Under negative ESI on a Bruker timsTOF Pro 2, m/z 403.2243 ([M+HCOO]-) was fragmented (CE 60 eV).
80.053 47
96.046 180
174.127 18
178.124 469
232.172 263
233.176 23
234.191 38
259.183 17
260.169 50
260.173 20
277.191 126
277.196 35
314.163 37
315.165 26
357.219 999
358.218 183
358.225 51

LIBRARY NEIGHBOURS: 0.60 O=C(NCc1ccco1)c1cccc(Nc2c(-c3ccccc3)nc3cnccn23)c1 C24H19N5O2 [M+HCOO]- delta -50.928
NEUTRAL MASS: 358.2256
FORMULA: C21H30N2O3
FRAGMENTS: 357.219 C21H29N2O3-, 314.163 C18H22N2O3-, 277.191 C16H25N2O2-, 232.172 C15H22NO-, 178.124 C11H16NO-, 96.046 C5H6NO-
NAME: 2-[(adamantan-1-yl)formamido]-N-[(furan-3-yl)methyl]-3-methylbutanamide
SMILES: CC(C)C(NC(=O)C12CC3CC(CC(C3)C1)C2)C(=O)NCc1ccoc1
